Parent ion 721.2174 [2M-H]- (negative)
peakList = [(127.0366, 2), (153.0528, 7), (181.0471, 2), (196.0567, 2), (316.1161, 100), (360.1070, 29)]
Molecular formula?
C19H17F2NO4
Functional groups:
carboxylic acid, amide, methoxy, benzene ring, aryl fluoride
Predicted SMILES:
C1(c2ccc(F)c(F)c2)CC1C(=O)NCc1ccc(OC)c(C(=O)O)c1
Putative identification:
5-({[2-(3,4-difluorophenyl)cyclopropyl]formamido}methyl)-2-methoxybenzoic acid
MS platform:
Bruker timsTOF Pro 2
Which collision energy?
40 eV
CCS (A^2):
257.1
